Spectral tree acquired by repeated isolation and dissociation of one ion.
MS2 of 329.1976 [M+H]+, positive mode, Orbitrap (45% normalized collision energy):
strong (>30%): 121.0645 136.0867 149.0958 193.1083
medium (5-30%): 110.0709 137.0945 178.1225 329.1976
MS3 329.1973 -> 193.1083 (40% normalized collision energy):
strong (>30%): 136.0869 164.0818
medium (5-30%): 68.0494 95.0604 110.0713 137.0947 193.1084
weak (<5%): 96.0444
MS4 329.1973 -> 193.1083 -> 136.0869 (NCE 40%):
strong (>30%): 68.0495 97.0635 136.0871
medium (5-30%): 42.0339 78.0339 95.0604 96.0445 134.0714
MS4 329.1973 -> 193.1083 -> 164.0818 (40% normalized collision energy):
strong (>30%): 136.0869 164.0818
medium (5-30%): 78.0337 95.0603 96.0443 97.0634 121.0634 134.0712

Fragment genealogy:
C18H25N4O2+ -(C9H12O)-> C9H13N4O+ -(C2H3NO)-> C7H10N3+
C18H25N4O2+ -(C9H12O)-> C9H13N4O+ -(CH3N)-> C8H10N3O+
Chemical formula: C18H24N4O2
Give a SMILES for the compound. CCOc1ccccc1CCNC(=O)C1CCc2nc(C)nn2C1
